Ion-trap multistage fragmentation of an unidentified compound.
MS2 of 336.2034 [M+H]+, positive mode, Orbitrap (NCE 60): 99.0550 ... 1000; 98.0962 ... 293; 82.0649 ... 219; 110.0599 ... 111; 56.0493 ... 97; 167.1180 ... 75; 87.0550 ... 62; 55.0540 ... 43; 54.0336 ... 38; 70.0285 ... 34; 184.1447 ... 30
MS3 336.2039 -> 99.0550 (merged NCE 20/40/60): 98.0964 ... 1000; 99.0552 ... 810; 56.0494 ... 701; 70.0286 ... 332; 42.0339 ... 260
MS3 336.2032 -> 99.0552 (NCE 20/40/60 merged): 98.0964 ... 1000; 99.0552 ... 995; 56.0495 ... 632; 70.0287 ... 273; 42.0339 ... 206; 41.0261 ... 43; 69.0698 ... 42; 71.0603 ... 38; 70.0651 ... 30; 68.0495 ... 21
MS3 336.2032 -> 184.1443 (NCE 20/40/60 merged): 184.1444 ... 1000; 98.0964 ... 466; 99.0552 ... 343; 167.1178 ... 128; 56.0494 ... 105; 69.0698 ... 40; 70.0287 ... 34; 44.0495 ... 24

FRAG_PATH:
C16H26N5O3+ -(C12H19N3O2)-> C4H7N2O+
C16H26N5O3+ -(C12H19N3O2)-> C4H7N2O+
C16H26N5O3+ -(C7H8N2O2)-> C9H18N3O+
FORMULA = C16H25N5O3
SMILES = CCc1nc(CNC(=O)N2CCC(CN3CCNC3=O)CC2)co1
